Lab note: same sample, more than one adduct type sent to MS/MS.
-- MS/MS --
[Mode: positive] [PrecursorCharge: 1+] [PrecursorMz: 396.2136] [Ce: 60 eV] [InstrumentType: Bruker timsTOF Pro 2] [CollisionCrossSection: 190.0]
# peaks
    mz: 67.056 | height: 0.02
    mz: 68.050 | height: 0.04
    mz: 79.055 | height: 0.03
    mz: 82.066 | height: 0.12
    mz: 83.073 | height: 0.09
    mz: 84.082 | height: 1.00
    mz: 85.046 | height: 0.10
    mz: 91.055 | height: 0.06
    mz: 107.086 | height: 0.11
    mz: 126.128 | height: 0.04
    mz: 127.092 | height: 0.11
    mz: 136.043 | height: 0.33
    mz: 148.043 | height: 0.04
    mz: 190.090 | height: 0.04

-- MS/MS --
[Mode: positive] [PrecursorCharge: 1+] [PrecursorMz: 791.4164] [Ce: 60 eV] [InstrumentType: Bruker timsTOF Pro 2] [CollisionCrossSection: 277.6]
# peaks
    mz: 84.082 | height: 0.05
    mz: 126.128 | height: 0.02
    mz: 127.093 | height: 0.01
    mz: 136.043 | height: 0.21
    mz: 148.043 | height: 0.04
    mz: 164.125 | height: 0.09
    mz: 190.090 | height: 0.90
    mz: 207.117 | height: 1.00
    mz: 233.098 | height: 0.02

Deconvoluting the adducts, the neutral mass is 395.2063 from 396.2136 as [M+H]+, 395.2046 from 791.4164 as [2M+H]+.
1. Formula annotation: C17H31F2N3O3S
2. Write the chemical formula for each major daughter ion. from the [M+H]+ precursor, 136.043 C4H10NO2S+; 127.092 C8H12F+; 85.046 C5H6F+; 84.082 C5H10N+; 82.066 C5H8N+
3. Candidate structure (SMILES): CCCS(=O)(=O)N1CCC(NC(=O)NC(C)C2CCC(F)(F)CC2)CC1
